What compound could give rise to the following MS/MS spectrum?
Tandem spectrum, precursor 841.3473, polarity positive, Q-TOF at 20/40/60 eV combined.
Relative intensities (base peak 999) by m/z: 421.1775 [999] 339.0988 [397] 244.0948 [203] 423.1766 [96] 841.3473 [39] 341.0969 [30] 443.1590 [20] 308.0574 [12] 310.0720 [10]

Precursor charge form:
[2M+H]+
Empirical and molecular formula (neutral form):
C19H27F3N2O3S
Give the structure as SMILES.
Cc1cc(C(=O)N(CCC(F)(F)F)C2CCCCC2)cc(S(=O)(=O)NC)c1C
